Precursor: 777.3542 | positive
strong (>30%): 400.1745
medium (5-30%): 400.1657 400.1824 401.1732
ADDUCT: [2M+Na]+
FORMULA: C20H27NO6
PRECURSOR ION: C40H54N2NaO12+
INSTRUMENT: Bruker timsTOF Pro 2
COLLISION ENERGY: 20 eV
CCS: 288.6
